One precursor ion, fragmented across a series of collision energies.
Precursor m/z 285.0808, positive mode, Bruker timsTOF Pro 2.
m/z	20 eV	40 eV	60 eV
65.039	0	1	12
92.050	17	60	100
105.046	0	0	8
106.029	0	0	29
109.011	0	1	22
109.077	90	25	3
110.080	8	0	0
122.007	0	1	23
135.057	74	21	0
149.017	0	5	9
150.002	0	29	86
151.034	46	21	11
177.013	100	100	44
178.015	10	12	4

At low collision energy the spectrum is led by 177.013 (C8H5N2OS+); at high energy, 92.050 (C6H6N+) takes over.
ADDUCT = [M+H]+
FRAGMENTS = 177.013 C8H5N2OS+, 151.034 C7H7N2S+, 135.057 C7H7N2O+, 109.077 C6H9N2+, 92.050 C6H6N+
FORMULA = C14H12N4OS
SMILES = O=C(NCc1ccccn1)Nc1nc2ccccc2s1
